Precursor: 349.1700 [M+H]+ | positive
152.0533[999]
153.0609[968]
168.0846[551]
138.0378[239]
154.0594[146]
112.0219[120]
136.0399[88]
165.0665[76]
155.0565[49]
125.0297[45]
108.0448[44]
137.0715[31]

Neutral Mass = 348.1620
Candidate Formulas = C17H24N4O2S (+2.1 ppm), C14H28ClF3N2S (+3.9 ppm), C14H22F2N4O4 (+5.2 ppm), C18H25N2O3P (+7.0 ppm), C14H20N8O3 (-8.9 ppm); 57 CHNOPSFCl formulas within 10 ppm
Formula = C17H24N4O2S
Smiles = Cc1nn(C)c(=O)c(C(=O)NC(C)c2nc(C(C)(C)C)cs2)c1C
Instrument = Bruker timsTOF Pro 2
Collision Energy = 60 eV
Ccs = 181.3
